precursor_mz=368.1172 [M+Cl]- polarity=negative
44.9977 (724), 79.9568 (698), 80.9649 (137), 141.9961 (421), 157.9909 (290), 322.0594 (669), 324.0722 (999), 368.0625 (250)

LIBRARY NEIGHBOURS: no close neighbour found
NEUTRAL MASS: 333.1477
FORMULA: C20H19N3O2
GROUPS: amide, benzene ring, pyrimidine
SMILES: CC(NC(=O)Cn1cnc(-c2ccccc2)cc1=O)c1ccccc1
INSTRUMENT: Orbitrap ID-X
COLLISION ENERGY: merged NCE 15/20/60
